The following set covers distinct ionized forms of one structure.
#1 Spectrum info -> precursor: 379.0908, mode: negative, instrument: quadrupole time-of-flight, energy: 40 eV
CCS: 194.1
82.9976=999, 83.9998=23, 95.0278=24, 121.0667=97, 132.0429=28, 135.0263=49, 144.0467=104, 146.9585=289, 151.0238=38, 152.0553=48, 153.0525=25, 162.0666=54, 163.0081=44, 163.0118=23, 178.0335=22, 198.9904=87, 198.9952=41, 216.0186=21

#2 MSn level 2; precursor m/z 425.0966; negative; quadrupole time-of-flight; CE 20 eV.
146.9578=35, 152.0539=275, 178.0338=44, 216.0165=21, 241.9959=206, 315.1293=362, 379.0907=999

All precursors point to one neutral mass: 380.0981 from 379.0908 as [M-H]-, 380.0984 from 425.0966 as [M+HCOO]-.
{"formula": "C16H20N4O3S2", "fragments": "from the [M+HCOO]- precursor, 379.0907 C16H19N4O3S2-, 315.1293 C16H19N4OS-, 241.9959 C9H8NO3S2-, 178.0338 C9H8NOS-, 152.0539 C8H10NS-", "smiles": "CC1CC(NC(=O)Nc2cn(C)nc2C2CC2)c2ccsc2S1(=O)=O"}
